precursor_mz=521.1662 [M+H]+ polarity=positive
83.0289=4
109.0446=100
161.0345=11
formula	C27H25FN4O4S
rdbe	17
smiles	CCOC(=O)c1ccc(-n2cc(Cc3cnc(OCC)nc3)c(=O)nc2SCc2ccc(F)cc2)cc1
instrument	Orbitrap ID-X
collision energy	60% (normalized)
